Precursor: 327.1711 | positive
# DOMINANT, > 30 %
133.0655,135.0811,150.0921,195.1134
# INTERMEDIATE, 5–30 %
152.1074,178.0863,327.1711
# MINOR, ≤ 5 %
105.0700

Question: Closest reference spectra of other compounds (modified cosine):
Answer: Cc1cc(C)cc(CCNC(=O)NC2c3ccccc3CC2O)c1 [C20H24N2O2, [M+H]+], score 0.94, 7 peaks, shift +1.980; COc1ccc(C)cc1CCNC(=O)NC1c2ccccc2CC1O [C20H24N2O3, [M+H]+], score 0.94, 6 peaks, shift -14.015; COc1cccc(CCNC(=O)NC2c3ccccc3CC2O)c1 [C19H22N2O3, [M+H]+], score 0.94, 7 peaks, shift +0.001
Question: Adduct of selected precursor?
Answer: [M+H]+
Question: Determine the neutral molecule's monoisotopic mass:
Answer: 326.1630
Question: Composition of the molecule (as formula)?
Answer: C19H22N2O3
Question: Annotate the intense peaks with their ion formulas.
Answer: 195.1134 C10H15N2O2+, 178.0863 C10H12NO2+, 152.1074 C9H14NO+, 150.0921 C9H12NO+, 135.0811 C9H11O+, 133.0655 C9H9O+
Question: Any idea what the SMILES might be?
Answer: COc1ccccc1CCNC(=O)NC1c2ccccc2CC1O
Question: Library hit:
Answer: 3-[(1S,2R)-2-hydroxy-2,3-dihydro-1H-inden-1-yl]-1-[2-(2-methoxyphenyl)ethyl]urea
Question: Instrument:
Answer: Bruker timsTOF Pro 2
Question: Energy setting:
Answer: 20 eV
Question: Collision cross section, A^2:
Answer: 172.2
